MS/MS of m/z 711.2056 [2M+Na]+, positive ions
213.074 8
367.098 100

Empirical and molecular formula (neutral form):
C17H14F2N4O2
Annotate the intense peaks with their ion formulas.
367.098 C17H14F2N4NaO2+
Instrument:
Bruker timsTOF Pro 2
Collision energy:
60 eV
Collision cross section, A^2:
237.1
